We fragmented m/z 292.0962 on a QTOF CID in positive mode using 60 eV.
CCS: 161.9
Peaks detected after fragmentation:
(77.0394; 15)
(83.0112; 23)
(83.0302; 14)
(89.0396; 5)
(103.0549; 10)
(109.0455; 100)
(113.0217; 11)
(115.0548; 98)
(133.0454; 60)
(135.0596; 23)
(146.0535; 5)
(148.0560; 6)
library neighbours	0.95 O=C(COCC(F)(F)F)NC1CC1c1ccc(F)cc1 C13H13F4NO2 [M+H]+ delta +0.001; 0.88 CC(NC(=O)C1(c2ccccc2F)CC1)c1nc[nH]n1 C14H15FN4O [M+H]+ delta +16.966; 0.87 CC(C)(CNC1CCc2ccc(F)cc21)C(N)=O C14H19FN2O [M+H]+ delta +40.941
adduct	[M+H]+
formula	C13H13F4NO2
groups	amide; benzene ring; trifluoromethyl; aryl fluoride
smiles	C(=O)(COCC(F)(F)F)NC1CC1c1cccc(F)c1
